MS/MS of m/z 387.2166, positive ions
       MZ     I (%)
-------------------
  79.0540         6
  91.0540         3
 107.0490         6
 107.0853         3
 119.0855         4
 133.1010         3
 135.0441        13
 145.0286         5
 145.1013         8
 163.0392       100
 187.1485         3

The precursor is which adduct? [M+H-H2O]+
Elemental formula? C23H32O6
Name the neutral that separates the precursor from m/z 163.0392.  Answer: C14H24O2
Ring/double-bond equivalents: 8
Any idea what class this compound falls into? Fatty acid esters
Pathway, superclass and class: Terpenoids > Sesquiterpenoids > Drimane sesquiterpenoids
SMILES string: CC=CC=CC=CC(=O)OC1C=C(CO)C(O)(C(=O)O)C2(C)CCCC(C)(C)C12
What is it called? Ustusoic acid A
Instrument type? Orbitrap ID-X
Collision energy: NCE 60
